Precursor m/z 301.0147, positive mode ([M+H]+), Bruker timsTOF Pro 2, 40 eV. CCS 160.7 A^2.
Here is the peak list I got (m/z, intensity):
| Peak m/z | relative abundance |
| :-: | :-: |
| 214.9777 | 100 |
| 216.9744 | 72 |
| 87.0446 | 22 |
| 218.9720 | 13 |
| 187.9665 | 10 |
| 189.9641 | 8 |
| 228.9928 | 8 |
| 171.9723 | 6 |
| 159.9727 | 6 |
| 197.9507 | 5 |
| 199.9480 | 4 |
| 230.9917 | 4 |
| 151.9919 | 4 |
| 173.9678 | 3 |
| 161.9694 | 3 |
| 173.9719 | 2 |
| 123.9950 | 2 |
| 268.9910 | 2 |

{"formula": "C12H10Cl2N2O3", "smiles": "COC(=O)CCn1cnc2c(Cl)cc(Cl)cc2c1=O"}
